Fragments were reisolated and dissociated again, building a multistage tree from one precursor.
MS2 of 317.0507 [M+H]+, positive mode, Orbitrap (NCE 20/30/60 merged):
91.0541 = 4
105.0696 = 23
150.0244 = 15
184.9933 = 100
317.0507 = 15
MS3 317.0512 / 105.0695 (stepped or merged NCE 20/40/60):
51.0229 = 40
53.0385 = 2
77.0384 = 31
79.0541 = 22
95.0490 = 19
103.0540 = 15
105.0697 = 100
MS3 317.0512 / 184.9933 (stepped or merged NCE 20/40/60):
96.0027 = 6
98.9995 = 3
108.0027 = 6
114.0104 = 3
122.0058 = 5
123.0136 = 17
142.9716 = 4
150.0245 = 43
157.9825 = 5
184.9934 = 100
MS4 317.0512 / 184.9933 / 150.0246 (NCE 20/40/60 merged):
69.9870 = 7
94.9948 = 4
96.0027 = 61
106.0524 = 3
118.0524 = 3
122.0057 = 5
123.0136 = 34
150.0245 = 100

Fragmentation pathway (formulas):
C16H14ClN2OS+, minus C8H5ClN2OS gives C8H9+
C16H14ClN2OS+, minus C9H8O gives C7H6ClN2S+, minus Cl gives C7H6N2S+
Formula: C16H13ClN2OS
Smiles: O=C(CCc1ccccc1)Nc1nc2ccc(Cl)cc2s1
